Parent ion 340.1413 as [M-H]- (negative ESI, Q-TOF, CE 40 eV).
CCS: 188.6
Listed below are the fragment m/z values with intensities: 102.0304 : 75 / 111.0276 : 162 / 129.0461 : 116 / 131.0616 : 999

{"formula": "C17H19N5O3", "smiles": "Cn1cc(OC2COCC2NC(=O)Cn2cc3ccccc3n2)cn1"}
